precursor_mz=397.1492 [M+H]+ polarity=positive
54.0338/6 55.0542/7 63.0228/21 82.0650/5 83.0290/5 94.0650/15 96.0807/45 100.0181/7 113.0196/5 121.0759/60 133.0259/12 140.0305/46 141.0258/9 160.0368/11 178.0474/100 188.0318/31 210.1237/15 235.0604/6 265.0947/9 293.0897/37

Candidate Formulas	C15H28F4O3S2 (+0.8 ppm), C18H19F3N4O3 (+2.5 ppm), C19H28Cl2F2O2 (-3.8 ppm); 74 CHNOPSFCl formulas within 5 ppm
Formula	C18H19F3N4O3
Fragments	140.0305 C7H4F2N+, 121.0759 C7H9N2+, 96.0807 C6H10N+
Rdbe	10
Smiles	COCc1nnc(C23CCC2CCN3C(=O)Cc2cc(C(F)(F)F)ccn2)o1
Instrument	Orbitrap ID-X, MSn scans merged into one pseudo-MS2
Collision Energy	NCE 20/30/40/60 merged
